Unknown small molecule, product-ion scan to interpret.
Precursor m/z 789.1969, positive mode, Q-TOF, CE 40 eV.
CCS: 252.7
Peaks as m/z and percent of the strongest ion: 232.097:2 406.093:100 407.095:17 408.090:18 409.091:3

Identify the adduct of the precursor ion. [2M+Na]+
Elemental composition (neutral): C20H18ClN3O3
Structural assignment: c1cccc(-c2nc(-c3cccc(Cl)c3)no2)c1C(=O)N1CCCC(O)C1
